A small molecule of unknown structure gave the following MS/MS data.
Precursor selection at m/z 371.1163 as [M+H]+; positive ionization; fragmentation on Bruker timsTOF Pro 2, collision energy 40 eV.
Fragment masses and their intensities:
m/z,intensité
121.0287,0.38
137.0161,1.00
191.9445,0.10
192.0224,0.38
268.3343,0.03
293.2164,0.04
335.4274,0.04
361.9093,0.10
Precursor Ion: C20H20ClN2O3+
Formula: C20H19ClN2O3
Rdbe: 12
Groups: amide, phenol, benzene ring, pyrrolidine, aryl chloride
Smiles: O=C(C1CCCN1C(=O)c1ccccc1O)N1CCc2c(Cl)cccc21
